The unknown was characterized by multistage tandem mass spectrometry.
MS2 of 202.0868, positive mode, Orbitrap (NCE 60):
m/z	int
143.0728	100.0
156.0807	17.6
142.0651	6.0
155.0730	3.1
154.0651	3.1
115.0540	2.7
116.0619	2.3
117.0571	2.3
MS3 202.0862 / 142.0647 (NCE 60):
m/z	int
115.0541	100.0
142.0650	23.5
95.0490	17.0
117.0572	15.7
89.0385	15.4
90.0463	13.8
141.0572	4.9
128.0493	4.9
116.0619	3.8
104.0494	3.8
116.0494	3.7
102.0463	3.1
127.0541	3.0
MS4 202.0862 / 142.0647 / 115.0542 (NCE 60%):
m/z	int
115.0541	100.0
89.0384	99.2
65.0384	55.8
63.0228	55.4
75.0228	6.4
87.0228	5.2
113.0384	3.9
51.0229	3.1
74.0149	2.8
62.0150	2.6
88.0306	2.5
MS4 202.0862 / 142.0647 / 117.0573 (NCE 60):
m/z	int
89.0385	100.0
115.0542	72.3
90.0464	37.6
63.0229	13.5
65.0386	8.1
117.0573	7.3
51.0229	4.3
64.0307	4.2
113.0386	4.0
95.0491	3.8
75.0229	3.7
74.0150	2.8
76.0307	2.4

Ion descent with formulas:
C12H12NO2+, minus C2H4O2 gives C10H8N+, minus CHN gives C9H7+
C12H12NO2+, minus C2H4O2 gives C10H8N+, minus C2H gives C8H7N+
Adduct	[M+H]+
Formula	C12H11NO2
Smiles	O=C(O)CCc1ccnc2ccccc12
Name	4-quinolinepropanoic acid
